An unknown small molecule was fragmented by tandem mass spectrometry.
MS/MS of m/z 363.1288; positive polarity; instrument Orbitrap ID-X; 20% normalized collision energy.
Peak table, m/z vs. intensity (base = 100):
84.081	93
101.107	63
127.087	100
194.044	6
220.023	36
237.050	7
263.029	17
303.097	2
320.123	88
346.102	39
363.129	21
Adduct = [M+H]+
Formula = C17H19FN4O2S
Smiles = NC(=O)Nc1cc(-c2cccc(F)c2)sc1C(=O)NC1CCCNC1
